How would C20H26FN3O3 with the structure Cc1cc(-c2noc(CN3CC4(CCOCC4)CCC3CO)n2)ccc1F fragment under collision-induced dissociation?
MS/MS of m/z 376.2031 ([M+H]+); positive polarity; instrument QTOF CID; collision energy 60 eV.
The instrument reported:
Product m/z	int
198.1495	100
88.0765	95
109.0654	29
154.1231	12
79.0546	12
91.0547	11
93.0703	10
153.0915	10
107.0858	7
81.0706	7
168.1383	6
105.0704	5
